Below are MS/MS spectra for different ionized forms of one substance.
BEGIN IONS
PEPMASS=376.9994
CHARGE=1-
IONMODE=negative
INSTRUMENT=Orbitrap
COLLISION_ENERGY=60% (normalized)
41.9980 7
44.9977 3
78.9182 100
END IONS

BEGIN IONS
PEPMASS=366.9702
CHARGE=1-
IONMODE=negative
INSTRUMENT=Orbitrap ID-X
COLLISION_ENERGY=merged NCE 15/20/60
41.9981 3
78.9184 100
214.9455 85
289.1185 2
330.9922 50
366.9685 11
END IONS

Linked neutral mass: 332.0012 from 376.9994 as [M+HCOO]-, 332.0008 from 366.9702 as [M+Cl]-
Q: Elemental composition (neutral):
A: C11H13BrN2O5
Q: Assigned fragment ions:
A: from the [M+HCOO]- precursor, 78.9182 Br-, 41.9980 CNO-
Q: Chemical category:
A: Pyrimidine 2-deoxyribonucleosides
Q: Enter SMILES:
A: O=c1[nH]c(=O)n(C2CC(O)C(CO)O2)cc1C=CBr
Q: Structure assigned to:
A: Brivudine
